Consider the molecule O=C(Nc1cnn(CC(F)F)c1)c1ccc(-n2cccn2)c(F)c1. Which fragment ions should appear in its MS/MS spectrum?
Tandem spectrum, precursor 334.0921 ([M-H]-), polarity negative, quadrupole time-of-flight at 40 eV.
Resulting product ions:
108.020; 1.00 = C4H2N3O-
114.036; 0.62
125.016; 0.15
132.021; 0.07 = C6H2N3O-
141.046; 0.85 = C9H5N2-
145.023; 0.07
152.026; 0.07 = C6H3FN3O-
160.044; 0.09
161.052; 0.88 = C9H6FN2-
242.062; 0.21
267.068; 0.05 = C14H8FN4O-
269.073; 0.38 = C13H8FN5O-
CCS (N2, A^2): 178.5
